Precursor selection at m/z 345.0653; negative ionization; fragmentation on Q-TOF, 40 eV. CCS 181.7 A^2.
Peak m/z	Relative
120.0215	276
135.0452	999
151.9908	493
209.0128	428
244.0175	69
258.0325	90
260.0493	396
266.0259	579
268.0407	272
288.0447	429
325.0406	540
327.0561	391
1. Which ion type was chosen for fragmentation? [M-H]-
2. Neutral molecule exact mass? 346.0720
3. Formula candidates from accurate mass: C8H17ClFN6O4P (+1.2 ppm), C17H15ClN2O4 (+1.6 ppm), C10H20ClN2O7P (+8.4 ppm), C20H17Cl2F (+9.9 ppm); 112 CHNOPSFCl formulas within 10 ppm
4. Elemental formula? C17H15ClN2O4
5. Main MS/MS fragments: 288.0447 C15H11ClNO3-, 151.9908 C7H3ClNO-, 135.0452 C8H7O2-
6. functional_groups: ester, amide, methoxy, benzene ring, aryl chloride
7. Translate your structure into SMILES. CNC(=O)c1cc(Cl)ccc1NC(=O)c1ccc(C(=O)OC)cc1
